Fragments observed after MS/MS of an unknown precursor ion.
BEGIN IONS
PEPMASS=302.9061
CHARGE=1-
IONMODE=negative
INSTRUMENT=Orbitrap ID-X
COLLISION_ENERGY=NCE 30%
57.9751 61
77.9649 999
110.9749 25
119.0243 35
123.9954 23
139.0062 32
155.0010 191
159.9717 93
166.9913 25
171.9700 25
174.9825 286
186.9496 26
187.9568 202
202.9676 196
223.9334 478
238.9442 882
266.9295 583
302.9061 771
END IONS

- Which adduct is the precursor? [M-H]-
- Composition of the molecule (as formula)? C6H6Cl2N2O4S2
- Substructures: sulfonamide; benzene ring; aryl chloride
- Compound: dichlorphenamide
- Translate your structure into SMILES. NS(=O)(=O)c1cc(Cl)c(Cl)c(S(N)(=O)=O)c1
